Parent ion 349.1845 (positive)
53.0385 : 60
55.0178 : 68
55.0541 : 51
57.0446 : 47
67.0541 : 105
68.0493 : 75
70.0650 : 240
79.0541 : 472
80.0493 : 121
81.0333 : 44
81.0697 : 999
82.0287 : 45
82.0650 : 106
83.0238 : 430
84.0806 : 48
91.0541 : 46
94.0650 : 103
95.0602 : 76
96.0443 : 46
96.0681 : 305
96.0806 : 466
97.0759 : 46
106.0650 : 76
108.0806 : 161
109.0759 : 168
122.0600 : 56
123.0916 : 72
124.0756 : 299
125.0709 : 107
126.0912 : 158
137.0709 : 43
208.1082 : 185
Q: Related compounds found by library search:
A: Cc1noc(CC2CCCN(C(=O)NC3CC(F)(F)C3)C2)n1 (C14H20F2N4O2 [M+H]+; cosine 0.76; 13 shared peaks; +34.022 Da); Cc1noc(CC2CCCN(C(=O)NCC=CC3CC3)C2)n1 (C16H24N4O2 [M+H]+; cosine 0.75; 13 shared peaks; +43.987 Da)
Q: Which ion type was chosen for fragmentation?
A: [M+H]+
Q: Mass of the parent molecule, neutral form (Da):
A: 348.1773
Q: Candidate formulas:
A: C15H23F3N4O2 (-0.3 ppm), C10H21FN10O3 (-2.8 ppm), C16H28O8 (-3.4 ppm); 24 CHNOPSFCl formulas within 5 ppm
Q: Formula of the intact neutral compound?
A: C15H23F3N4O2
Q: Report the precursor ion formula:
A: C15H24F3N4O2+
Q: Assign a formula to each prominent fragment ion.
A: 96.0806 C6H10N+, 81.0697 C6H9+, 79.0541 C6H7+
Q: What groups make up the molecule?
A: urea, piperidine, trifluoromethyl
Q: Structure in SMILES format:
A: Cc1noc(CC2CCCN(C(=O)NC(C(C)C)C(F)(F)F)C2)n1
Q: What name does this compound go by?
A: 3-[(3-methyl-1,2,4-oxadiazol-5-yl)methyl]-N-[(2S)-1,1,1-trifluoro-3-methylbutan-2-yl]piperidine-1-carboxamide
Q: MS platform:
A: Orbitrap ID-X
Q: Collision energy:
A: NCE 60
